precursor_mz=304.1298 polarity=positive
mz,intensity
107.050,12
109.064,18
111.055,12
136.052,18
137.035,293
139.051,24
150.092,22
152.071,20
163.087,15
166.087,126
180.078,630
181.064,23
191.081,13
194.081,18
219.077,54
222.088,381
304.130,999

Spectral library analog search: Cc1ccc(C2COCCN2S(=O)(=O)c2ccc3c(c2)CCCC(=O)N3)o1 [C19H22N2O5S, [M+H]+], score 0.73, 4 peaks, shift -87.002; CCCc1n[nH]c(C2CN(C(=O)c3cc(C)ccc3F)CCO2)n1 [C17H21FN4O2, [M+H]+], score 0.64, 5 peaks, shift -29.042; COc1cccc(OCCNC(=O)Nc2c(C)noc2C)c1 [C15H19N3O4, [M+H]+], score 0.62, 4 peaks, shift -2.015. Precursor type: [M+H]+. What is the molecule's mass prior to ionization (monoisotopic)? 303.1219. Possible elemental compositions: C15H17N3O4 (+2.0 ppm), C11H24F2NO2PS (-2.7 ppm), C18H16F3N (-3.2 ppm); 37 CHNOPSFCl formulas within 10 ppm. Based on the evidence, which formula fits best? C15H17N3O4. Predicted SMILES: Cc1ccc(C2COCCN2C(=O)c2ccc(=O)n(C)n2)o1. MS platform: Bruker timsTOF Pro 2. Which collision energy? 20 eV. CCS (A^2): 171.8.
